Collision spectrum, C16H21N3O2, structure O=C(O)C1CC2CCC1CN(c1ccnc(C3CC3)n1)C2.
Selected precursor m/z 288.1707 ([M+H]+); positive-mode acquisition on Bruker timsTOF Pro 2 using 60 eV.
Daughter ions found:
peak_mz|Int.
67.055|171
70.029|171
77.039|346
79.055|564
81.070|243
91.055|1000
92.050|125
93.070|162
105.071|270
107.086|375
109.102|208
119.061|981
134.072|128
136.088|810
148.087|834
152.107|187
162.103|258
174.103|249
176.119|176
288.171|274
